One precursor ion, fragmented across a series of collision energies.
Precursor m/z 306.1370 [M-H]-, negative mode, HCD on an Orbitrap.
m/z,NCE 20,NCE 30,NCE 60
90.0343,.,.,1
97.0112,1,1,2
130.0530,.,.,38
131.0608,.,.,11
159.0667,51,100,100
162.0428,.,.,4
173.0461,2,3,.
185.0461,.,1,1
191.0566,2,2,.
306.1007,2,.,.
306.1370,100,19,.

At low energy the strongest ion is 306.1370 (C17H16N5O-), but at high energy 159.0667 (C8H7N4-) outgrows it.
From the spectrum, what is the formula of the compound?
C17H17N5O
Chemical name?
N~1~-(3,5-DIMETHYLPHENYL)-2-[3-(2-PYRIDYL)-1H-1,2,4-TRIAZOL-5-YL]ACETAMIDE
Suggested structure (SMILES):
Cc1cc(C)cc(NC(=O)Cc2nc(-c3ccccn3)n[nH]2)c1
